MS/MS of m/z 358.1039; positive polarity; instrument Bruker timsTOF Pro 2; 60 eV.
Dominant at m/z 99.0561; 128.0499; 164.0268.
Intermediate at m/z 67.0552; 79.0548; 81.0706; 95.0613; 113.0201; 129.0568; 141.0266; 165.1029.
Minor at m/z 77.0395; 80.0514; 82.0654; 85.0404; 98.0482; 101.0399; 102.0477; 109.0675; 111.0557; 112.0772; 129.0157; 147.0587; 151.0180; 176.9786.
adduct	[M+H]+
precursor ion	C15H18F2N3O3S+
formula	C15H17F2N3O3S
smiles	Cc1nnc(CC2CCC(NS(=O)(=O)c3cc(F)ccc3F)C2)o1
name	2,5-difluoro-N-[(1S,3R)-3-[(5-methyl-1,3,4-oxadiazol-2-yl)methyl]cyclopentyl]benzene-1-sulfonamide
